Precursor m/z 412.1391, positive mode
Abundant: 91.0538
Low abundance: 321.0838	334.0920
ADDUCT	[M+H]+
NEUTRAL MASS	411.1318
CANDIDATE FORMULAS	C22H21NO7 (+0.1 ppm), C17H28Cl2FN3OS (+1.0 ppm), C23H22FNO3S (+3.4 ppm), C13H26ClF3N3O4P (+4.1 ppm); 82 CHNOPSFCl formulas within 5 ppm
FORMULA	C22H21NO7
FRAGMENTS	334.0920 C16H16NO7+, 91.0538 C7H7+
SMILES	COc1cc(NC(=O)c2cc(=O)c(OCc3ccccc3)co2)cc(OC)c1OC
INSTRUMENT	Orbitrap ID-X
COLLISION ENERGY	NCE 20%
